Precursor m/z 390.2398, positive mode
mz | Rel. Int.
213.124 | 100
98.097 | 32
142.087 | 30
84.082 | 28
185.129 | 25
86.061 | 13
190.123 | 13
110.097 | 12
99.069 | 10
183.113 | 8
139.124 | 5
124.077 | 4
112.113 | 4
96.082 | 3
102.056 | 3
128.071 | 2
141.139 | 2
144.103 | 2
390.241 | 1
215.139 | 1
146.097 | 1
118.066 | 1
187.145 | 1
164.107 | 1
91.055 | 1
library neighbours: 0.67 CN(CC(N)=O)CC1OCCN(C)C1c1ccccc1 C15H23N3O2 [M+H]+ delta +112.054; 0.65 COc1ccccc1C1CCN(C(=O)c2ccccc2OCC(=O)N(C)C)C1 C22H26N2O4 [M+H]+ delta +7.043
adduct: [M+H]+
candidate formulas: C14H28F5N7 (-0.3 ppm), C16H34F3N3O2S (+0.4 ppm), C21H31N3O4 (+2.7 ppm), C21H31F4NO (-4.2 ppm); 41 CHNOPSFCl formulas within 10 ppm
formula: C21H31N3O4
precursor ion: C21H32N3O4+
fragments: 213.124 C10H17N2O3+, 190.123 C12H16NO+, 185.129 C9H17N2O2+, 142.087 C7H12NO2+, 110.097 C7H12N+, 98.097 C6H12N+, 86.061 C4H8NO+, 84.082 C5H10N+
smiles: CN(CC1OCCN(C)C1c1ccccc1)C1CCCCN(CC(=O)O)C1=O
instrument: Bruker timsTOF Pro 2
collision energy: 40 eV
ccs: 192.1
